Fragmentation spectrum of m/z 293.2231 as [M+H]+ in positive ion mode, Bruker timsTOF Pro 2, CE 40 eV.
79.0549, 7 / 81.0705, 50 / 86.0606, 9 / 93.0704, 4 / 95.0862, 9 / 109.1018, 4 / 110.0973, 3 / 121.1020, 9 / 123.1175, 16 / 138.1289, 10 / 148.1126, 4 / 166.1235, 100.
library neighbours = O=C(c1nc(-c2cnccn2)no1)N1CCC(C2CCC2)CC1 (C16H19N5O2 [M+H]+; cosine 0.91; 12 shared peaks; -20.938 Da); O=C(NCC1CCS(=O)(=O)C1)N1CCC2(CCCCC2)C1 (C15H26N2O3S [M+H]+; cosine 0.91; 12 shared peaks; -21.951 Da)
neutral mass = 292.2151
formula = C17H28N2O2
fragments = 166.1235 C10H16NO+, 138.1289 C9H16N+, 123.1175 C9H15+, 86.0606 C4H8NO+, 81.0705 C6H9+
smiles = O=C(NC1CC12CCOCC2)N1CCC2(CCCCC2)C1
